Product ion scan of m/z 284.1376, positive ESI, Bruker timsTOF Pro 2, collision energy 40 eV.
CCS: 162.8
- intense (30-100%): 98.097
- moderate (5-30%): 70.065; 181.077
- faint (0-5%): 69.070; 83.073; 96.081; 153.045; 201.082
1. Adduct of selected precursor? [M+H]+
2. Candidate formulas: C9H22FN5S2 (+0.9 ppm), C14H16F3N3 (+2.4 ppm), C8H21N5O4S (-3.9 ppm), C11H20F3N3S (-9.5 ppm); 21 CHNOPSFCl formulas within 10 ppm
3. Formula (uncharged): C14H16F3N3
4. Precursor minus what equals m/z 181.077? C2H8F3N
5. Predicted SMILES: CN1CCC(Nc2cc(C#N)ccc2C(F)(F)F)CC1
